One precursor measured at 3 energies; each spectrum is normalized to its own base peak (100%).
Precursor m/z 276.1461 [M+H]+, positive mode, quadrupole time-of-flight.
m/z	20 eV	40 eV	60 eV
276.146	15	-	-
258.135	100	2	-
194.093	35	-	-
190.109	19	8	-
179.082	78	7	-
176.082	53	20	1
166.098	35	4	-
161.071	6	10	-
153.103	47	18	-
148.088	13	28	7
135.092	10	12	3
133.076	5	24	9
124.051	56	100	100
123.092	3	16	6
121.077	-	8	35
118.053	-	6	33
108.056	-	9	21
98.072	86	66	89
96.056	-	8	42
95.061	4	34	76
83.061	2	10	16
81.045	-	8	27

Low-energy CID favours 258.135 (C13H16N5O+), whereas high-energy CID favours 124.051 (C5H6N3O+).
Fragments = 258.135 C13H16N5O+, 194.093 C9H12N3O2+, 190.109 C9H12N5+, 179.082 C9H11N2O2+, 176.082 C9H10N3O+, 166.098 C8H12N3O+, 153.103 C8H13N2O+, 148.088 C8H10N3+
Formula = C13H17N5O2
Smiles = Cc1cc(NC(=O)C2CCOC2c2cnn(C)c2)[nH]n1
